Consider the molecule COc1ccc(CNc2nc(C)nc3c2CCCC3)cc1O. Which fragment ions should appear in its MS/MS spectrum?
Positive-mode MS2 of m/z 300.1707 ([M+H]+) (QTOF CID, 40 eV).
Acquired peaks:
137.061   1.000 C8H9O2+
164.119   0.442 C9H14N3+
122.037   0.137
94.042   0.062
